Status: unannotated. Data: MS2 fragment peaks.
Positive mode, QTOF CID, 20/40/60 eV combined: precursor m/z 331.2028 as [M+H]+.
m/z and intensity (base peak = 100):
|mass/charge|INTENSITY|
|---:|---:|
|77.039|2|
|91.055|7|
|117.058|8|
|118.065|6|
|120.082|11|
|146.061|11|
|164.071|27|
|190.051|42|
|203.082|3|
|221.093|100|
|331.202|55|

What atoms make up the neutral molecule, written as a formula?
C19H26N2O3
What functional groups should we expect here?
amide, carbamate, benzene ring, long alkyl chain
Q: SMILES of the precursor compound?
CN(C(=O)c1ccc(N2CCOC2=O)cc1)C1CCCCCCC1
